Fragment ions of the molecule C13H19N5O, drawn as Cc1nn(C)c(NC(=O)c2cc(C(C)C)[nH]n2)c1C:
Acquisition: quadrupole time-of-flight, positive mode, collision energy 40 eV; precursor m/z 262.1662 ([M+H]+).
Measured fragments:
69.0452:5[C3H5N2+] 83.0608:3 94.0531:3[C5H6N2+] 111.0794:3 111.0919:3[C6H11N2+] 122.0479:9 126.1030:24[C6H12N3+] 127.0867:3 137.0716:100[C7H9N2O+] 152.0825:30[C7H10N3O+]
Collision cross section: 166.8
